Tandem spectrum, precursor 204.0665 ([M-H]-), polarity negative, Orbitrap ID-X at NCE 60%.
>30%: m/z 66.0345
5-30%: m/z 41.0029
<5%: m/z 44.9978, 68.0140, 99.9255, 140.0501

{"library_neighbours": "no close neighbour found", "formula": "C11H11NO3", "precursor_ion": "C11H10NO3-", "groups": "carboxylic acid, benzene ring", "name": "Zenuzolac", "smiles": "O=C(O)CC1CC(c2ccccc2)=NO1"}
